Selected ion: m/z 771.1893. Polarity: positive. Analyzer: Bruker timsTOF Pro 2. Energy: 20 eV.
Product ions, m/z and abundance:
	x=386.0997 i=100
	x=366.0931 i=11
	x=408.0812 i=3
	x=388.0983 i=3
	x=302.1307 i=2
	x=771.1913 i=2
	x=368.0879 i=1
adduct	[2M+H]+
formula	C16H17F2N3O4S
rdbe	9
